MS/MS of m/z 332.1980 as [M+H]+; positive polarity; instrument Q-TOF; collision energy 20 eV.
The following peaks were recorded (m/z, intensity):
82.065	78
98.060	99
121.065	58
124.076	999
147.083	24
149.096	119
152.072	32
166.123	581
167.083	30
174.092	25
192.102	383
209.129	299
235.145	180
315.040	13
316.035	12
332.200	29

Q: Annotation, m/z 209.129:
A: C11H17N2O2+
Q: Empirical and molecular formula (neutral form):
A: C18H25N3O3
Q: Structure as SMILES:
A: C(CCNC(=O)NC(C)c1c(C)noc1C)c1cccc(OC)c1
Q: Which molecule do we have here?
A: 3-[1-(3,5-dimethyl-1,2-oxazol-4-yl)ethyl]-1-[3-(3-methoxyphenyl)propyl]urea
